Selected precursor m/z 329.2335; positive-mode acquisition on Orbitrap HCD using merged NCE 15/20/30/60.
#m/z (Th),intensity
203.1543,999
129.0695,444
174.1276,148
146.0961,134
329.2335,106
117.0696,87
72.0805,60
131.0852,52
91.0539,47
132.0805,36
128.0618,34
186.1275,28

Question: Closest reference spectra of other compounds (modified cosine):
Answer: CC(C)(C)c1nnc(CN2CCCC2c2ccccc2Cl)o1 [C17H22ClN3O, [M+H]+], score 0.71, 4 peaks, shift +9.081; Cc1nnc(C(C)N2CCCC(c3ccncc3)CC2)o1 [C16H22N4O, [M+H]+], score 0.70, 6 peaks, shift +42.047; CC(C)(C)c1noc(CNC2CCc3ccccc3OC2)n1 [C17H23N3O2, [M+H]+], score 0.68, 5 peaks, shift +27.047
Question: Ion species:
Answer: [M+H]+
Question: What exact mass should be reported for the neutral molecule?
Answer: 328.2263
Question: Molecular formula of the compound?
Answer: C19H28N4O
Question: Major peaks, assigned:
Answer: 203.1543 C13H19N2+, 174.1276 C12H16N+, 129.0695 C10H9+
Question: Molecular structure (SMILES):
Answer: CC(c1nc(C(C)(C)C)no1)N1CC(CN)C(c2ccccc2)C1
